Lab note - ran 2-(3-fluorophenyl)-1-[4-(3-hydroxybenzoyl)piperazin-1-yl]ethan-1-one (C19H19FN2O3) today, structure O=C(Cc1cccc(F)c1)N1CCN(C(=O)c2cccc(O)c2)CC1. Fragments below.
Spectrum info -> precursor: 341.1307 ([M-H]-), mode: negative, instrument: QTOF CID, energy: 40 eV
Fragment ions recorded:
93.0340 [3]
135.0252 [99]
148.0416 [10]
188.0710 [14]
203.0779 [25]
205.0969 [100]
